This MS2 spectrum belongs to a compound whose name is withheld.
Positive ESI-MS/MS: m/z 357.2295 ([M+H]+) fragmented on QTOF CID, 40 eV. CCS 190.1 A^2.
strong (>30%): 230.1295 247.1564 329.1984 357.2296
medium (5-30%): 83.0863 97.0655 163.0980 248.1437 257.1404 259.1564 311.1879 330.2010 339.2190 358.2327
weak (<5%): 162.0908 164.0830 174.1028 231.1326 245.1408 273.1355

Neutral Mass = 356.2212
Neutral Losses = H2O (water) to 339.2190, C2H4 (ethylene) to 329.1984
Formula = C20H28N4O2
Smiles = CCC1(C(=O)Nc2ncnc3c2c(C)c(C)n3CC2CCCO2)CCC1
